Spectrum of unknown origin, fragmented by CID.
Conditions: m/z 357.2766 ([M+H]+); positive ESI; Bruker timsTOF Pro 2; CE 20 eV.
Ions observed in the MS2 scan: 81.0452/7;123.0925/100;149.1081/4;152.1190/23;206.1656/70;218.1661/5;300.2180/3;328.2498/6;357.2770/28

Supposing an [M+H]+ ion, M works out to 357.2766 - 1.0073 = 356.2693 Da.
With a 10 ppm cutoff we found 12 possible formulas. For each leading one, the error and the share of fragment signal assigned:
C20H32N6 +1.3 ppm, 100%
C17H33FN6O -1.9 ppm, 97%
C19H36N2O4 +5.1 ppm, 96%
C17H36N6S -8.1 ppm, 94%
Scoring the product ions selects C20H32N6 (mass error +1.3 ppm, RDBE 8).
Major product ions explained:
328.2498 C19H30N5+, loss of CH3N
218.1661 C13H20N3+, loss of C7H13N3
206.1656 C12H20N3+, loss of C8H13N3
152.1190 C8H14N3+, loss of C12H19N3
149.1081 C9H13N2+, loss of C11H20N4
123.0925 C7H11N2+, loss of C13H22N4
81.0452 C4H5N2+, loss of C16H28N4
Putative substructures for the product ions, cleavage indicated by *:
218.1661 *CC1CCCN(C2CC2)C1c1ccnn1C
206.1656 *C1CCCN(C2CC2)C1c1ccnn1C
152.1190 *CNCc1cnn(C(C)C)c1
123.0925 *Cc1cnn(C(C)C)c1
Verdict: CC(C)n1cc(CNCC2CCCN(C3CC3)C2c2ccnn2C)cn1 (formula C20H32N6).
